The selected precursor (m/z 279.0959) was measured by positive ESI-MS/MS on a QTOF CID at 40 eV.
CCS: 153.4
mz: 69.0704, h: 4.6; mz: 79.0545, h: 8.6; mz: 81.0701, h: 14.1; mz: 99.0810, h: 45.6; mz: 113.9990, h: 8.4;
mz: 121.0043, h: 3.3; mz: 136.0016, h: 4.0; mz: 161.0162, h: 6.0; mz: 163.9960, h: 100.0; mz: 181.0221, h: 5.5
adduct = [M+H]+
neutral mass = 278.0878
formula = C11H13F3N2O3
groups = amide; trifluoromethyl
smiles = CC1(CNC(=O)c2ncoc2C(F)(F)F)CCCO1
name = N-[(2-methyloxolan-2-yl)methyl]-5-(trifluoromethyl)-1,3-oxazole-4-carboxamide
